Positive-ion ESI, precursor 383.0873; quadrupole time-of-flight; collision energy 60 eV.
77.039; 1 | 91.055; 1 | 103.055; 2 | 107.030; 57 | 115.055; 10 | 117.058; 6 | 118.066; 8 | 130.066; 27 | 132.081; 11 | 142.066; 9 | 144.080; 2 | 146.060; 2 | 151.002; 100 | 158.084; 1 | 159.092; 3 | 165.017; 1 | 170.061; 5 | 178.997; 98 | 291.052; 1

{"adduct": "[M+H]+", "candidate_formulas": "C20H15FN2O3S (+3.4 ppm), C28H14S (-4.2 ppm), C10H21Cl2FN4O6 (-5.7 ppm); 186 CHNOPSFCl formulas within 10 ppm", "formula": "C20H15FN2O3S", "smiles": "O=C(NC(Cc1c[nH]c2ccccc12)C(=O)O)c1cc2cc(F)ccc2s1"}
